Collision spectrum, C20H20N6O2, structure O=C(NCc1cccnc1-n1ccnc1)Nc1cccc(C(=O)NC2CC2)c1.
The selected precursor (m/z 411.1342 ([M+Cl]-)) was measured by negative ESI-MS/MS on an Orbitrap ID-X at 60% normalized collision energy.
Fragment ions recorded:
41.9981, 19 | 67.0296, 29 | 92.0500, 27 | 144.0561, 41 | 148.0764, 7 | 175.0870, 100
